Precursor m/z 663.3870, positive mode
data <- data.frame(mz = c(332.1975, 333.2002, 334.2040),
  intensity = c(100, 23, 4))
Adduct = [2M+H]+
Formula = C18H25N3O3
Fragments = 332.1975 C18H26N3O3+
Instrument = Bruker timsTOF Pro 2
Collision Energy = 20 eV
Ccs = 261.8
